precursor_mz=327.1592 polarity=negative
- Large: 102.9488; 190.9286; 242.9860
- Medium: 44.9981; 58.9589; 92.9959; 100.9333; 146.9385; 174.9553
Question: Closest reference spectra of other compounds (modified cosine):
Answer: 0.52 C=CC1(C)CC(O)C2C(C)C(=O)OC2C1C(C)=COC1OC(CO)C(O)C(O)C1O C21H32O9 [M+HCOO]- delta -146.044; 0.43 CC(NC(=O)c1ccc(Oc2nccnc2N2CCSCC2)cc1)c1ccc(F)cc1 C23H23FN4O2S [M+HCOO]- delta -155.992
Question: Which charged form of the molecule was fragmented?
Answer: [M+Cl]-
Question: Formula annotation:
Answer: C15H24N4O2
Question: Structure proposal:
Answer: CC(Cn1cc(C2CC2)nn1)NC(=O)C1(C)CCCOC1
Question: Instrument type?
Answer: Orbitrap ID-X, MSn scans merged into one pseudo-MS2
Question: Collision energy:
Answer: NCE 15/20/40/60 merged
